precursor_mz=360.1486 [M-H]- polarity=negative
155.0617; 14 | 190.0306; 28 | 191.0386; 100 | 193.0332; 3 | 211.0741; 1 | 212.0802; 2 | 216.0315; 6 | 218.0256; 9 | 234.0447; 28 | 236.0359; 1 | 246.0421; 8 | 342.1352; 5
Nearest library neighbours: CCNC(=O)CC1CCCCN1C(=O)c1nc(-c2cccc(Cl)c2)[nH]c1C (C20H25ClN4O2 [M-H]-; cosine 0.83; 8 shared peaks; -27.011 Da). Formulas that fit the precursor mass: C19H24ClN3O2 (+0.5 ppm), C10H28N5O5PS (+2.8 ppm), C17H28FNO2S2 (+3.7 ppm); 65 CHNOPSFCl formulas within 10 ppm. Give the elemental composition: C19H24ClN3O2. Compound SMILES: CCCC1(O)CCN(C(=O)c2nc(-c3cccc(Cl)c3)[nH]c2C)CC1. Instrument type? Bruker timsTOF Pro 2. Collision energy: 60 eV. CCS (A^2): 193.8.
